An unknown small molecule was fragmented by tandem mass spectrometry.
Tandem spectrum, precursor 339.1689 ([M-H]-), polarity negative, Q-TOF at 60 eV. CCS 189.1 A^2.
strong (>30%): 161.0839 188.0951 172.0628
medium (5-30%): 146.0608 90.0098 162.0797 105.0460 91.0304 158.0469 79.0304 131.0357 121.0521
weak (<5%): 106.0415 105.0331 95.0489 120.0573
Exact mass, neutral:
340.1760
Which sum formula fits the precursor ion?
C16H19N8O-
Determine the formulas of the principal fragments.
188.0951 C9H10N5-; 172.0628 C8H6N5-; 162.0797 C7H8N5-; 161.0839 C8H9N4-; 105.0460 C6H5N2-
Can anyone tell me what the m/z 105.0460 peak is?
C6H5N2-
How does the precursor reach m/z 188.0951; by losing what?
C7H9N3O
Suggest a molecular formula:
C16H20N8O
Compute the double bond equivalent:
11
functional_groups:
lactam; aniline nitrogen; pyrazole; pyrimidine
Molecular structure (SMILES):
Cc1cc(N2CCC(Nc3nc(C)nc4c3cnn4C)C2=O)n(C)n1
